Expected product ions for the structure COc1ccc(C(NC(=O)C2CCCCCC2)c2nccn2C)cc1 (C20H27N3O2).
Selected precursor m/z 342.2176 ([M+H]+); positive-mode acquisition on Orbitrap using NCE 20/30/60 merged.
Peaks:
strong (>30%): 201.1022 186.0790
medium (5-30%): 170.0840 158.0839
weak (<5%): 157.0761 342.2185 177.1386 55.0541 185.0713
